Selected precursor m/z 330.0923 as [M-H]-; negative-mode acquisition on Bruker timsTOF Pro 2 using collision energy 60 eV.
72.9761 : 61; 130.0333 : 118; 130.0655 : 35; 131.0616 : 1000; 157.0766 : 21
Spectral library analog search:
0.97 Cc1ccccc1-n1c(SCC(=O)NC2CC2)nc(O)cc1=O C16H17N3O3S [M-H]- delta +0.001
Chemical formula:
C16H17N3O3S
What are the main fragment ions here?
130.0333 C5H8NOS-, 72.9761 C2HOS-
Structure, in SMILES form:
C=CCNC(=O)CSc1nc(O)cc(=O)n1-c1ccccc1C
What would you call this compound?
2-{[4-hydroxy-1-(2-methylphenyl)-6-oxo-1,6-dihydropyrimidin-2-yl]sulfanyl}-N-(prop-2-en-1-yl)acetamide
